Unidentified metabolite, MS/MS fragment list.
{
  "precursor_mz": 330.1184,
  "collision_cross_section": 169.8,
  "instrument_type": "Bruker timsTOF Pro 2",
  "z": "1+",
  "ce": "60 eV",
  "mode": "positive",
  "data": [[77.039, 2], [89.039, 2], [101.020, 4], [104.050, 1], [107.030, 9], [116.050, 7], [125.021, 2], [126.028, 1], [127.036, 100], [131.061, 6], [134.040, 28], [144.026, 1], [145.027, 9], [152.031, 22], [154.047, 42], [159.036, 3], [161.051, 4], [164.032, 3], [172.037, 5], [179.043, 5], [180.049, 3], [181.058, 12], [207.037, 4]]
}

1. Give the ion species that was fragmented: [M+H]+
2. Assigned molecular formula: C13H14F3N5O2
3. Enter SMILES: CC(O)CNC(=O)Nc1cn(-c2ccccc2C(F)(F)F)nn1
